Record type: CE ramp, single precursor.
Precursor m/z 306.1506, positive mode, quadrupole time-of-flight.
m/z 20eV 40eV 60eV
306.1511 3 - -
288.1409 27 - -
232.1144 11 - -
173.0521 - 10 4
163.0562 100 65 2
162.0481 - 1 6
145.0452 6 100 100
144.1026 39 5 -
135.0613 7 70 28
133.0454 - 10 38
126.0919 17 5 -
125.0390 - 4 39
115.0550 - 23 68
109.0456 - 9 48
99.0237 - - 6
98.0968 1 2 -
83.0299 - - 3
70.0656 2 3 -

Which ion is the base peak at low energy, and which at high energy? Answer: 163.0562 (C10H8FO+) and 145.0452 (C10H6F+), respectively.
What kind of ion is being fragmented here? [M+H]+
Fragmentation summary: 288.1409 C17H19FNO2+; 232.1144 C14H15FNO+; 163.0562 C10H8FO+; 145.0452 C10H6F+; 144.1026 C7H14NO2+; 135.0613 C9H8F+; 133.0454 C9H6F+; 126.0919 C7H12NO+
State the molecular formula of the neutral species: C17H20FNO3
Elucidated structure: CC(CN(C(=O)C1CC1c1ccccc1F)C1CC1)C(=O)O
